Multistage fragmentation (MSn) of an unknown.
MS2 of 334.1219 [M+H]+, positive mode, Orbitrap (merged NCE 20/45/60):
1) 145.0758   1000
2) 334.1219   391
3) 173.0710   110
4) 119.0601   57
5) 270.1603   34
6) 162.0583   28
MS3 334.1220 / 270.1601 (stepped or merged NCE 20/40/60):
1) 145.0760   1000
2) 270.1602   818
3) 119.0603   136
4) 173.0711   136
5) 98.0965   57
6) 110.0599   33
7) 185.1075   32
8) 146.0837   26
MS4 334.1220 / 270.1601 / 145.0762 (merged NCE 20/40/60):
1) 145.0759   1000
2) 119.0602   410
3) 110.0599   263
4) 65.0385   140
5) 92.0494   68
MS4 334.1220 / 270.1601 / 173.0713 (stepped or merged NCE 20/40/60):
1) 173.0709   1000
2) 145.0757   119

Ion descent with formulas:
C16H20N3O3S+, minus O2S gives C16H20N3O+, minus C7H11NO gives C9H9N2+
C16H20N3O3S+, minus O2S gives C16H20N3O+, minus C6H11N gives C10H9N2O+
Q: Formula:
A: C16H19N3O3S
Q: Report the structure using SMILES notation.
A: Cc1cccn2cc(CC(=O)N3CC4CS(=O)(=O)CC4C3)nc12
